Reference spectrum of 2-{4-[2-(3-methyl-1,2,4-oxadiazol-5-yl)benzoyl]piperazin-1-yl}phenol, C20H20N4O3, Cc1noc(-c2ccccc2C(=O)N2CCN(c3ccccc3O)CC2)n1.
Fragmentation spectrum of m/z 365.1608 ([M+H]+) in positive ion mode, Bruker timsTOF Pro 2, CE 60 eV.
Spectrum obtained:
peaks <- data.frame(MZ = c(90.035, 102.035, 104.051, 116.038, 120.045, 130.029, 130.042, 131.061, 132.045, 159.056, 187.051),
  h = c(373, 655, 39, 21, 37, 999, 160, 203, 20, 39, 186))
CCS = 184.2
